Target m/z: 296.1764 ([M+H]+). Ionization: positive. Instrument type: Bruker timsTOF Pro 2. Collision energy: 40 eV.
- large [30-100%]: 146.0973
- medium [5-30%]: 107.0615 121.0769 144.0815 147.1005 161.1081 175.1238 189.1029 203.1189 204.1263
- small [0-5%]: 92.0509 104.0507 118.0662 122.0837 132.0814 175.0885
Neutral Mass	295.1685
Precursor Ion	C18H22N3O+
Formula	C18H21N3O
Smiles	CN(Cc1ccccn1)C1CCCN(c2ccccc2)C1=O
Name	3-{methyl[(pyridin-2-yl)methyl]amino}-1-phenylpiperidin-2-one
